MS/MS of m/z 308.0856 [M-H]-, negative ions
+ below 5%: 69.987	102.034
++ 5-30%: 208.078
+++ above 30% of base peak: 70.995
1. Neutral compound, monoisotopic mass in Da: 309.0936
2. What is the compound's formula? C17H15N3OS
3. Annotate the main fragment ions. 208.078 C14H10NO-; 102.034 C7H4N-
4. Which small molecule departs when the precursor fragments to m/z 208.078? C3H4N2S
5. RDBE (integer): 12
6. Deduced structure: c1(C(NC(=O)c2snnc2C)c2ccccc2)ccccc1
7. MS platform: Bruker timsTOF Pro 2
8. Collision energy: 20/40/60 eV combined
9. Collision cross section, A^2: 186.3
